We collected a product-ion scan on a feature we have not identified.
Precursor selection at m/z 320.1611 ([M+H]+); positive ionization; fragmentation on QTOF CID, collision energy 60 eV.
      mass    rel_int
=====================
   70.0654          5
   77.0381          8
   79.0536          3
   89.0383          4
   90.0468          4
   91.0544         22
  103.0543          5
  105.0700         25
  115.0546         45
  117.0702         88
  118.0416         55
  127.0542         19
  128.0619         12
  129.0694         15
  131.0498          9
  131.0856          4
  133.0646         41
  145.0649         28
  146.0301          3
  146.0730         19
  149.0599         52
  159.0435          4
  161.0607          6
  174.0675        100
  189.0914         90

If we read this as [M+H]+, the neutral should be 320.1611 - 1.0073 = 319.1538 Da.
30 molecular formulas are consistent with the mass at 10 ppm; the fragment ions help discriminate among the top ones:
C16H21N3O4 +1.9 ppm, 100%
C9H18FN9O3 +6.8 ppm, 92%
C16H22ClN5 -8.0 ppm, 91%
C11H19F2N7O2 -9.4 ppm, 83%
C16H21N3O4 accounts for the largest share of fragment intensity and is selected (+1.9 ppm, RDBE 8).
Taking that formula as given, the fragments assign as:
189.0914 C12H13O2+, loss of C4H9N3O2
149.0599 C9H9O2+, loss of C7H13N3O2
145.0649 C10H9O+, loss of C6H13N3O3
133.0646 C9H9O+, loss of C7H13N3O3
127.0542 C10H7+, loss of C6H15N3O4
117.0702 C9H9+, loss of C7H13N3O4
115.0546 C9H7+, loss of C7H15N3O4
105.0700 C8H9+, loss of C8H13N3O4
91.0544 C7H7+, loss of C9H15N3O4; benzyl/tropylium
Assigned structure CC(NC(N)=O)C(=O)N1CCCC1c1cccc2c1OCCO2; molecular formula C16H21N3O4.
